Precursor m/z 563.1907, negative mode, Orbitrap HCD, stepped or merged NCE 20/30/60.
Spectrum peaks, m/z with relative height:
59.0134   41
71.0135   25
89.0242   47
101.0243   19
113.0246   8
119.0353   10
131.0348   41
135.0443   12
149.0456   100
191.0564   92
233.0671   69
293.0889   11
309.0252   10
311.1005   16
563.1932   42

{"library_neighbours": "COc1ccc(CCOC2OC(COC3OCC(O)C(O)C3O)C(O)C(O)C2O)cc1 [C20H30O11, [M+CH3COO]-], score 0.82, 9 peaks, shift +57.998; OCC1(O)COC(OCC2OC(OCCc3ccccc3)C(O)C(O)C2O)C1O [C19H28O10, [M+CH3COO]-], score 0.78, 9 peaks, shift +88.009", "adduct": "[M+Cl]-", "neutral_mass": "528.2207", "formula": "C25H36O12", "smiles": "OCC=CC#CC#CC=CCCC(CCO)OC1OC(CO)C(O)C(O)C1OC1OCC(O)C(O)C1O", "name": "Coreoside b"}
